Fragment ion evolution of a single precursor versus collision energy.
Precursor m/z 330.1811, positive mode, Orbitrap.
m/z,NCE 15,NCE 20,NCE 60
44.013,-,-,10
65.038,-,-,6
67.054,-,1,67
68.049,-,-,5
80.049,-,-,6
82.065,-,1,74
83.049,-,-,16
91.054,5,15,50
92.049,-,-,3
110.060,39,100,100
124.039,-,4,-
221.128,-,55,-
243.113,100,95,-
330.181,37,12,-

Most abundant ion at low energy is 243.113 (C14H15N2O2+); at high energy it is 110.060 (C6H8NO+).
Question: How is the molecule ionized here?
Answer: [M+H]+
Question: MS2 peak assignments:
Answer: 243.113 C14H15N2O2+, 221.128 C12H17N2O2+, 110.060 C6H8NO+, 91.054 C7H7+, 83.049 C5H7O+, 82.065 C5H8N+, 67.054 C5H7+, 44.013 CH2NO+
Question: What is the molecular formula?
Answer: C18H23N3O3
Question: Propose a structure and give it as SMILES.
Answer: O=C(NCc1ccccc1)NCC(c1ccco1)N1CCOCC1
